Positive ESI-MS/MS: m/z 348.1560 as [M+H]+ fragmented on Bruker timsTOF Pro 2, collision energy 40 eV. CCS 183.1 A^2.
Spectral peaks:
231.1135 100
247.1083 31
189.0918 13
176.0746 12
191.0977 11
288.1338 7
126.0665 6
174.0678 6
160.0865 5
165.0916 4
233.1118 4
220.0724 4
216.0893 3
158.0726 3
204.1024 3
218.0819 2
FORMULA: C17H21N3O5
SMILES: COc1cc2c(cc1OC)C(CC(=O)O)N(Cc1nonc1C)CC2
